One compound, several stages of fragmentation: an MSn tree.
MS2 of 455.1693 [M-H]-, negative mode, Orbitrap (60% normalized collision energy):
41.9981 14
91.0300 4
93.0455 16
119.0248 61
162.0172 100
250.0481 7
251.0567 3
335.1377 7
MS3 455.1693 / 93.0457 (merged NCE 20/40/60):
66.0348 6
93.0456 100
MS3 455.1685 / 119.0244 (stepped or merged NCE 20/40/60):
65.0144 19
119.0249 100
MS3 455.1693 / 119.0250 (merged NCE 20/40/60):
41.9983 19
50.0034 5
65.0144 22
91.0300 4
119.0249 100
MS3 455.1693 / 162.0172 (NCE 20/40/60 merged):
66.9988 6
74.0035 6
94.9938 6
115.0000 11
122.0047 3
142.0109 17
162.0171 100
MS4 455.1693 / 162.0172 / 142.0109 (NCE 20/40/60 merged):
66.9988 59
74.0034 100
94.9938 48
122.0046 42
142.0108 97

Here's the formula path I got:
C24H22F3N4O2-, minus C19H17F3N2O2 gives C5H5N2-
C24H22F3N4O2-, minus C18H19F3N2O gives C6H3N2O-
C24H22F3N4O2-, minus C18H19F3N2O gives C6H3N2O-
C24H22F3N4O2-, minus C18H19N3O gives C6H3F3NO-, minus FH gives C6H2F2NO-
{"formula": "C24H23F3N4O2", "class": "Benzylpiperidines", "smiles": "c1cc(CC2CCN(C(=O)Nc3cccnc3)CC2)cc(Oc2ccc(C(F)(F)F)cn2)c1"}
